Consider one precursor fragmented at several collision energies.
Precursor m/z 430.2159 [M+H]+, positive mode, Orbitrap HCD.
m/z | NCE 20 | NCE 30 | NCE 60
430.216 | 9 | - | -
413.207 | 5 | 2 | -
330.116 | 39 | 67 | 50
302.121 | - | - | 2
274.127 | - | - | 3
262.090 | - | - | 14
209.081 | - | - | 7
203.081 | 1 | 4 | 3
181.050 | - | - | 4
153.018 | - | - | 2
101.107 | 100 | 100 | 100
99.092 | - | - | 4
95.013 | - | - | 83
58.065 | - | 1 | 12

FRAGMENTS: 330.116 C18H20NO3S+, 262.090 C14H16NO2S+, 101.107 C5H13N2+, 95.013 C5H3O2+, 58.065 C3H8N+
FORMULA: C23H31N3O3S
SMILES: c12c(sc(NC(=O)c3ccco3)c1C(=O)N1CCN(C)CC1)CC(C(C)(C)C)CC2
